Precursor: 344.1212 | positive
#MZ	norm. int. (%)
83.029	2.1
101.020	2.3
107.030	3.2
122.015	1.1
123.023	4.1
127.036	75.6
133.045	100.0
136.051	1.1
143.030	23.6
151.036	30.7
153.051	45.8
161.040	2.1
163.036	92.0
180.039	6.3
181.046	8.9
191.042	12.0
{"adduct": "[M+H]+", "formula": "C18H15F2N3O2", "precursor_ion": "C18H16F2N3O2+", "smiles": "Fc1ccc(C2CC2c2nc(-c3coc(C4CCC4)n3)no2)c(F)c1", "instrument": "Bruker timsTOF Pro 2", "collision_energy": "60 eV", "ccs": "187.7"}
